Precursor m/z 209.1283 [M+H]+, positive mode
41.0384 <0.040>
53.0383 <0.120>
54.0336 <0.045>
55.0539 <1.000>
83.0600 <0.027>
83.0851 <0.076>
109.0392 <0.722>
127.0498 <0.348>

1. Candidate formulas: C11H16N2O2 (-0.7 ppm), C6H17ClN6 (+3.4 ppm)
2. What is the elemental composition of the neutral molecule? C11H16N2O2
3. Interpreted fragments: 127.0498 C5H7N2O2+; 109.0392 C5H5N2O+; 83.0851 C6H11+; 55.0539 C4H7+; 53.0383 C4H5+; 41.0384 C3H5+
4. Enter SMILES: Cc1cc(C(=O)O)nn1C1CCCCC1
5. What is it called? 1-cyclohexyl-5-methyl-1H-pyrazole-3-carboxylic acid
6. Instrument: Orbitrap ID-X
7. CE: NCE 60
